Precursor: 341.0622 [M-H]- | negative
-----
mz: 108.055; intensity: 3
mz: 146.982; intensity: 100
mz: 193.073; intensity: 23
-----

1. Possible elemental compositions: C14H13ClF2N4O2 (-0.1 ppm), C12H20FO6PS (-2.2 ppm), C16H13F3O5 (-5.9 ppm), C11H19FN2O5S2 (-7.2 ppm); 114 CHNOPSFCl formulas within 10 ppm
2. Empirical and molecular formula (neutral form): C14H13ClF2N4O2
3. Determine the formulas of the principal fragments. 193.073 C8H9N4O2-, 146.982 C6H2ClF2-
4. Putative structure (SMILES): [nH]1ncnc1C1OCCC1CNC(=O)c1c(F)ccc(F)c1Cl
5. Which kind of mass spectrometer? Bruker timsTOF Pro 2
6. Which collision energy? 40 eV
7. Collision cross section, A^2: 172.0
